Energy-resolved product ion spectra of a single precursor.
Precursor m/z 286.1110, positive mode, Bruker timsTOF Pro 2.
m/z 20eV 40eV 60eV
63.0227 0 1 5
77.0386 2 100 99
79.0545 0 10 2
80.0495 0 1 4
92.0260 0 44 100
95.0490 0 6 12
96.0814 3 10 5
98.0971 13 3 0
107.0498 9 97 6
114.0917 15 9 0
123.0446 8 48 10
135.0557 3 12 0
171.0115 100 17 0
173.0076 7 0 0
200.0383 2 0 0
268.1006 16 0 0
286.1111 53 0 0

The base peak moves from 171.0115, C7H7O3S+, at the lowest energy to 92.0260, C6H4O+, at the highest.
Adduct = [M+H]+
Fragments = 268.1006 C13H18NO3S+, 171.0115 C7H7O3S+, 114.0917 C6H12NO+, 107.0498 C7H7O+, 98.0971 C6H12N+, 96.0814 C6H10N+, 95.0490 C6H7O+, 92.0260 C6H4O+
Formula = C13H19NO4S
Smiles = COc1ccc(S(=O)(=O)N2CC(C)C(CO)C2)cc1
